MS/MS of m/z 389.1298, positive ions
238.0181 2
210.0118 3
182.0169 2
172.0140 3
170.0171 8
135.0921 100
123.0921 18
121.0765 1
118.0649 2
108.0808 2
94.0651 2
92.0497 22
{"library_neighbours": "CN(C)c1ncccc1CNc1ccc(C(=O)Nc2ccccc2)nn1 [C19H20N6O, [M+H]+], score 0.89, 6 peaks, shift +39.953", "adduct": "[M+H]+", "neutral_mass": "388.1215", "formula": "C18H18ClFN6O", "precursor_ion": "C18H19ClFN6O+", "smiles": "c1(-n2nnc(C(=O)NCc3cccnc3N(C)C)c2C)ccc(Cl)cc1F", "instrument": "Bruker timsTOF Pro 2", "collision_energy": "40 eV", "ccs": "199.1"}
